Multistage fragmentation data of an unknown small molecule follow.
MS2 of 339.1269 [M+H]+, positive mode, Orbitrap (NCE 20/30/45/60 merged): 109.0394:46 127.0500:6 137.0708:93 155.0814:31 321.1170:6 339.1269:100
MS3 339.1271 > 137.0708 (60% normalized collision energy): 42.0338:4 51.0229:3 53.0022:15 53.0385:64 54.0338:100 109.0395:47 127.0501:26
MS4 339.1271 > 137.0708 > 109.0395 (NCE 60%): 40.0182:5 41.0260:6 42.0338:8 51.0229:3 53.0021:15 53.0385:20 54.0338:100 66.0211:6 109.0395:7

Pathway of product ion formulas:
C18H19N4OS+ -(C11H10N2S)-> C7H9N2O+ -(C2H4)-> C5H5N2O+
So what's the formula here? C18H18N4OS. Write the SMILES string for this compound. CCn1nc(C(=O)Nc2nc3c(s2)CCc2ccccc2-3)cc1C.
